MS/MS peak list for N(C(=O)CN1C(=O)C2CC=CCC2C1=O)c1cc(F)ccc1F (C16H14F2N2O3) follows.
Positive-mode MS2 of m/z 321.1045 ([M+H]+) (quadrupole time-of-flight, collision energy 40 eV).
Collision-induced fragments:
79.054,100 / 164.071,52 / 77.038,14 / 93.070,12 / 107.050,10 / 91.054,8 / 108.081,3
CCS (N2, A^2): 171.2
